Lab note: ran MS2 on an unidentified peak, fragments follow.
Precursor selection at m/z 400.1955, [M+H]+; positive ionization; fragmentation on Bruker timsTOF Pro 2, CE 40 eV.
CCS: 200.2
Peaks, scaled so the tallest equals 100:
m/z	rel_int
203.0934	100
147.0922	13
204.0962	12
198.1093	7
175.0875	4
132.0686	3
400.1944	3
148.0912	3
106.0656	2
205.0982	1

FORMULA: C21H23F2N5O
SMILES: Cc1nn(C)c(C)c1-c1cc(C(=O)N2CCCC2Cc2cc(F)ccc2F)[nH]n1
